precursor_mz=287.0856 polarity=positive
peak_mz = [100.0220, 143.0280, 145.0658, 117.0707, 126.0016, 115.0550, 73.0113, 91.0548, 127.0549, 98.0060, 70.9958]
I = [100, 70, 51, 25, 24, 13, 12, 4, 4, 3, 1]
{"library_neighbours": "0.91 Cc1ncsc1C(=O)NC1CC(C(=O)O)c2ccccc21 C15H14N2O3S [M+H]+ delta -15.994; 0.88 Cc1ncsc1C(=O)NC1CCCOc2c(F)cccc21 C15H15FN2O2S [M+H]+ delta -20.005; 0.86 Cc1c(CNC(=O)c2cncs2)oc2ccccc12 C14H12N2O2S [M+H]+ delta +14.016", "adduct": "[M+H]+", "formula": "C15H14N2O2S", "groups": "amide; benzene ring; furan; thiazole", "smiles": "Cc1ncsc1C(=O)NC(C)c1cc2ccccc2o1", "instrument": "Bruker timsTOF Pro 2", "collision_energy": "40 eV", "ccs": "173.8"}
